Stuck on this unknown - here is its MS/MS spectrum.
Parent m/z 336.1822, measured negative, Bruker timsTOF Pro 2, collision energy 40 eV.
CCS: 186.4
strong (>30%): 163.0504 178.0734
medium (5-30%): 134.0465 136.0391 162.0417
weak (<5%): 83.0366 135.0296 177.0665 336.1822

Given [M-H]-, one obtains M = 336.1822 + 1.0073 = 337.1895 Da.
Of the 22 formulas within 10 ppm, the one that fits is C19H23N5O (-2.3 ppm, RDBE 11).
Assigned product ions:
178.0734 C7H8N5O-, loss of C12H14
163.0504 C6H5N5O-, loss of C13H17
162.0417 C6H4N5O-, loss of C13H18
134.0465 C5H4N5-, loss of C14H18O
Parts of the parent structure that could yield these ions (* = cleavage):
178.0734 *Nc1cc(COC)nc2ncnn12
163.0504 *Nc1cc(CO*)nc2ncnn12
162.0417 *Nc1cc(CO*)nc2ncnn12
134.0465 *Nc1cc(*)nc2ncnn12
Confirmed: COCc1cc(NC2c3ccccc3CCCC2C)n2ncnc2n1 (C19H23N5O).
